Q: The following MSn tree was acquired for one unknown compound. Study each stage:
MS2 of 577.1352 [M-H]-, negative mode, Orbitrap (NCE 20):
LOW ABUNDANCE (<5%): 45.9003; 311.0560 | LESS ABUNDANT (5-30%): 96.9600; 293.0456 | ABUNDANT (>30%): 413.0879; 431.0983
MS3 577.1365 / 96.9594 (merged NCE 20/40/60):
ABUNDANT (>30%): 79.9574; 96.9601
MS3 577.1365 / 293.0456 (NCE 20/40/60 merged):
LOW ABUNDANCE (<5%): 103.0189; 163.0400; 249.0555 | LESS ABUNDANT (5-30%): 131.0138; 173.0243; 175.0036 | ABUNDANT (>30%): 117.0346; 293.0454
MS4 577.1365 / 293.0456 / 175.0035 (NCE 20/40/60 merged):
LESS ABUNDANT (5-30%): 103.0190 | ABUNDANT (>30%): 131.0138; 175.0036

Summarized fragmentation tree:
C30H25O12-, minus C13H16O7 gives C17H9O5-, minus C8H6O gives C9H3O4-
Q: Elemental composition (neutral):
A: C30H26O12
Q: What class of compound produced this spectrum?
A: Phenylpropanoids and polyketides > Flavonoids
Q: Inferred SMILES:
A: O=C(C=Cc1ccc(O)cc1)OC1C(c2c(O)cc(O)c3c(=O)cc(-c4ccc(O)cc4)oc23)OC(CO)C(O)C1O
Q: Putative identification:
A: Vitexin 2''-O-p-coumarate
